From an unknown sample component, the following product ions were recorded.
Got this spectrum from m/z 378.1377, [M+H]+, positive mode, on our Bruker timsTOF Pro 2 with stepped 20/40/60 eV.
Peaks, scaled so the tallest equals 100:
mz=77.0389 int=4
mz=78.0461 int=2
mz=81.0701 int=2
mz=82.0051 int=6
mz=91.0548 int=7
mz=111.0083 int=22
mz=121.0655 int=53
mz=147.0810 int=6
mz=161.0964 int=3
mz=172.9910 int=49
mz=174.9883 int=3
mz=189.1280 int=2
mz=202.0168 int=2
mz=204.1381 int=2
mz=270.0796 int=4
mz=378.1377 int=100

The [M+H]+ assignment implies a neutral mass of 378.1377 - 1.0073 = 377.1304 Da.
98 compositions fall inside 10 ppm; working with C19H23NO5S (+1.9 ppm; RDBE 9).
Annotated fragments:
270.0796 C12H16NO4S+, loss of C7H8O
172.9910 C6H5O4S+, loss of C13H19NO
161.0964 C11H13O+, loss of C8H11NO4S
147.0810 C10H11O+, loss of C9H13NO4S
121.0655 C8H9O+, loss of C11H15NO4S; methoxybenzyl
91.0548 C7H7+, loss of C12H17NO5S; benzyl/tropylium
77.0389 C6H5+, loss of C13H19NO5S; phenyl
Bond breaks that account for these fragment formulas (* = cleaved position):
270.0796 *CC1CCN(C(=O)c2ccc(S(C)(=O)=O)o2)CC1
172.9910 *C(=O)c1ccc(S(C)(=O)=O)o1
121.0655 *Cc1ccc(OC)cc1
91.0548 *Cc1ccc(*)cc1
Final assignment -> 1-(5-methanesulfonylfuran-2-carbonyl)-4-[(4-methoxyphenyl)methyl]piperidine, C19H23NO5S, COc1ccc(CC2CCN(C(=O)c3ccc(S(C)(=O)=O)o3)CC2)cc1
